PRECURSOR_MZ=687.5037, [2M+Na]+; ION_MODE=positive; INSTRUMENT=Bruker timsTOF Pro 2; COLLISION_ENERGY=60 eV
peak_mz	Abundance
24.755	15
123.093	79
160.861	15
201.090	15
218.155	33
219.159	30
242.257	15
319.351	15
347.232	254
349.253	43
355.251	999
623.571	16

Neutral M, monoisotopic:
332.2576
From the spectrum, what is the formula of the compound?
C19H32N4O
Q: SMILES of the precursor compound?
CC(C)n1cc(CN2CCCN(C(=O)C3CCCCC3)CC2)cn1
